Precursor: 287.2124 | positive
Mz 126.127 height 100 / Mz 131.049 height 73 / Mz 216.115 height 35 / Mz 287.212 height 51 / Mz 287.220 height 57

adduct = [M+H-NH3]+
formula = C18H29N3O
precursor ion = C18H27N2O+
fragments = 131.049 C9H7O+; 126.127 C8H16N+
groups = amide; primary amine; tertiary amine; benzene ring; piperidine
smiles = CCN1CCC(N(C)C(=O)CC(N)c2ccccc2)C(C)C1
name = 3-amino-N-(1-ethyl-3-methylpiperidin-4-yl)-N-methyl-3-phenylpropanamide
instrument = Bruker timsTOF Pro 2
collision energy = 20 eV
ccs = 166.0
